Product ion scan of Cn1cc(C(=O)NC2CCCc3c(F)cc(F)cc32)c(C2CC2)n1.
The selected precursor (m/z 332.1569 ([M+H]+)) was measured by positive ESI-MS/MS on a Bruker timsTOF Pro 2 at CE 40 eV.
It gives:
abundant (>30%): 127.036; 149.072; 167.067 | less abundant (5-30%): 82.030; 94.066; 95.061; 121.077; 123.093; 138.067; 147.061; 166.098 | low abundance (<5%): 80.050; 120.057; 138.103; 139.035; 148.087; 152.044; 165.052
CCS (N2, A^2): 184.1
